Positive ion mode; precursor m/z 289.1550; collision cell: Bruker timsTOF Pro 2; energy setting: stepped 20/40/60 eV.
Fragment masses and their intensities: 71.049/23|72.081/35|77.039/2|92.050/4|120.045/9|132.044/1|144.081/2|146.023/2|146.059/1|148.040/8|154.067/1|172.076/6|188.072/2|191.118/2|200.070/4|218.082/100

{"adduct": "[M+H]+", "candidate_formulas": "C16H20N2O3 (+1.1 ppm), C14H22F2N2S (+1.9 ppm), C11H21ClN6O (+4.1 ppm); 20 CHNOPSFCl formulas within 10 ppm", "formula": "C16H20N2O3", "precursor_ion": "C16H21N2O3+", "neutral_losses": "C4H9N (pyrrolidine) to 218.082", "smiles": "C1CCN(C(=O)c2ccccc2NC(=O)C2CCCO2)C1"}
